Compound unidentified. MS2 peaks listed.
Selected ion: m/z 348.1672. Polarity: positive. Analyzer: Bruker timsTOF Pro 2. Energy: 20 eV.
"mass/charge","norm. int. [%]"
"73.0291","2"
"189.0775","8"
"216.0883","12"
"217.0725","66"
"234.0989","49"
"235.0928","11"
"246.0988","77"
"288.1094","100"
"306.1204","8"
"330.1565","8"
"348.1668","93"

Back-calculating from [M+H]+, 348.1672 - 1.0073 yields a neutral mass of 347.1599 Da.
47 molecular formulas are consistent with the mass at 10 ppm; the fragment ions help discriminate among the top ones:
C16H21N5O4 +1.6 ppm, 100%
C14H18FN9O -5.5 ppm, 98%
C9H26FN7O2S2 +7.4 ppm, 98%
Formula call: C16H21N5O4 | +1.6 ppm | RDBE 9
Peak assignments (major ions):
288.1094 C13H14N5O3+, loss of C3H8O
246.0988 C11H12N5O2+, loss of C5H10O2
234.0989 C10H12N5O2+, loss of C6H10O2
217.0725 C10H9N4O2+, loss of C6H13NO2
216.0883 C10H10N5O+, loss of C6H12O3
Fragment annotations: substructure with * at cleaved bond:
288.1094 *C(=O)CCNC(=O)c1cc(=O)n(-c2nc(C)cc(C)n2)[nH]1
246.0988 *CNC(=O)c1cc(=O)n(-c2nc(C)cc(C)n2)[nH]1
234.0989 *NC(=O)c1cc(=O)n(-c2nc(C)cc(C)n2)[nH]1
217.0725 *C(=O)c1cc(=O)n(-c2nc(C)cc(C)n2)[nH]1
Compound: propyl 3-{[1-(4,6-dimethylpyrimidin-2-yl)-5-oxo-2,5-dihydro-1H-pyrazol-3-yl]formamido}propanoate. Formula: C16H21N5O4. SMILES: CCCOC(=O)CCNC(=O)c1cc(=O)n(-c2nc(C)cc(C)n2)[nH]1.
